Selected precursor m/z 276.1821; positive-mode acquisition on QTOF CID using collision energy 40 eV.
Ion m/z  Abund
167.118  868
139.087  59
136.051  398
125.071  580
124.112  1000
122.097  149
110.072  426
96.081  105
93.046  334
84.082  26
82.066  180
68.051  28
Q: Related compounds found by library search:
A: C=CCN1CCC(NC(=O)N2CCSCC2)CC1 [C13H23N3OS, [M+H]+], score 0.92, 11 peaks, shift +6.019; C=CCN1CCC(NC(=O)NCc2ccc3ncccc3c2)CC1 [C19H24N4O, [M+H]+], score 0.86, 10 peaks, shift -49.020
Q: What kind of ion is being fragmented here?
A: [M+H]+
Q: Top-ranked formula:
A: C14H21N5O
Q: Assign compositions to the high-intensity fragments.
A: 167.118 C9H15N2O+, 136.051 C6H6N3O+, 125.071 C6H9N2O+, 124.112 C8H14N+, 122.097 C8H12N+, 110.072 C5H8N3+, 93.046 C5H5N2+, 82.066 C5H8N+
Q: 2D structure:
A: C(=O)(Nc1ccnc(C)n1)NC1CCN(CC=C)CC1
